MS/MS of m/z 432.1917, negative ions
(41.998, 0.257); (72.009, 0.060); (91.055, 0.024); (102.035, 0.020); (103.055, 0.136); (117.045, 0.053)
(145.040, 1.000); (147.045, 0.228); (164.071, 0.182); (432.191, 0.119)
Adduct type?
[M-H]-
Q: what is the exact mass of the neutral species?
433.2002
Which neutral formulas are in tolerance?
C16H26F3N9S (+1.3 ppm), C25H27N3O4 (-2.7 ppm), C22H37Cl2NOS (+3.9 ppm), C28H29ClFN (+4.0 ppm); 66 CHNOPSFCl formulas within 5 ppm
Write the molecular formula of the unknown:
C25H27N3O4
What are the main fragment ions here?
164.071 C9H10NO2-; 147.045 C9H7O2-; 145.040 C8H5N2O-; 117.045 C7H5N2-; 103.055 C8H7-; 72.009 C2H2NO2-; 41.998 CNO-
Rings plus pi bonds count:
14
Output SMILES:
O=C(NC(Cc1ccccc1)C(=O)O)C1CCC(Cn2cnc3ccccc3c2=O)CC1
Which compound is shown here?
N-()trans-4-)(4-oxoquinazolin-3(4H)-yl)methyl(cyclohexylcarbonyl)-L-phenylalanine
Which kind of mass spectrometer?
Orbitrap ID-X, MSn scans merged into one pseudo-MS2
Energy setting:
merged NCE 20/40/45/60
